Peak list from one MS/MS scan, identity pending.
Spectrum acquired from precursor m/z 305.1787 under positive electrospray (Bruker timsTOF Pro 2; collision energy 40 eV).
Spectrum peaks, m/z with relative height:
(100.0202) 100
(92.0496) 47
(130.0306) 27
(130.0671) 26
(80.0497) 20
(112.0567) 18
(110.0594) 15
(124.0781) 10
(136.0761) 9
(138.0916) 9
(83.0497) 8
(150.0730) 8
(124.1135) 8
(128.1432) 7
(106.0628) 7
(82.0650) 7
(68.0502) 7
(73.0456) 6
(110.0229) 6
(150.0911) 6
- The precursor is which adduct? [M+H]+
- What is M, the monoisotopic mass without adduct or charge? 304.1711
- Precursor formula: C13H23F2N4O2+
- What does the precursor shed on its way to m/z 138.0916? C5H11F2N3O
- Proposed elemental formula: C13H22F2N4O2
- What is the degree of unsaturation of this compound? 4
- Molecular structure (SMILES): CCC(CC)CN(CC)C(=O)c1cn(C(F)(F)CO)nn1
